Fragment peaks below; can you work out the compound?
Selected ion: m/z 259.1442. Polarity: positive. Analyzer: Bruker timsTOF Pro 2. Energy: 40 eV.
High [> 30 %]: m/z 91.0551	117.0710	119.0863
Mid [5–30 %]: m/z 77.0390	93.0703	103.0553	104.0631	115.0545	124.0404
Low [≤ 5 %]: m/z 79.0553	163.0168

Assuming [M+H]+, subtracting the adduct gives 259.1442 - 1.0073 = 258.1369 Da for the neutral.
10 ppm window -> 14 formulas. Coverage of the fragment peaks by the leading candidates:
C6H20FN6O2P -0.1 ppm, 91%
C15H18N2O2 +0.4 ppm, 97%
C12H19FN2O3 -4.1 ppm, 74%
C8H15FN8O +6.3 ppm, 94%
C13H17F3N2 +9.8 ppm, 94%
The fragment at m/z 124.0404 argues against C13H17F3N2, since only C15H18N2O2 gives a fit, namely C6H6NO2+.
best_formula=C15H18N2O2 ppm_error=+0.4 rdbe=8
Explaining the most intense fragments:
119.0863 C9H11+, loss of C6H8N2O2
117.0710 C9H9+, loss of C6H10N2O2
104.0631 C8H8+, loss of C7H11N2O2
103.0553 C8H7+, loss of C7H12N2O2
91.0551 C7H7+, loss of C8H12N2O2; benzyl/tropylium
Cleaved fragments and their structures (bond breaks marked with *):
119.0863 *Cc1ccccc1CC
117.0710 *Cc1ccccc1CC
104.0631 *c1ccccc1CC
103.0553 *c1ccccc1CC
What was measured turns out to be CCc1ccccc1CNC(=O)c1nc(C)oc1C, i.e. C15H18N2O2.
